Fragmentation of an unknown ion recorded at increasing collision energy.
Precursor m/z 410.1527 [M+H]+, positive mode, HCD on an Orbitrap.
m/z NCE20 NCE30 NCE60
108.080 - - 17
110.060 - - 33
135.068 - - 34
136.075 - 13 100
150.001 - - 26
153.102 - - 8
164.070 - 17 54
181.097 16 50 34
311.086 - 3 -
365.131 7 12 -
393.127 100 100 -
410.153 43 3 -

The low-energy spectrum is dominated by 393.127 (C22H21N2O3S+), the high-energy spectrum by 136.075 (C8H10NO+).
Formula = C22H23N3O3S
Smiles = c1(Sc2ccccc2N2C(=O)CC(N3CCC(C(N)=O)CC3)C2=O)ccccc1
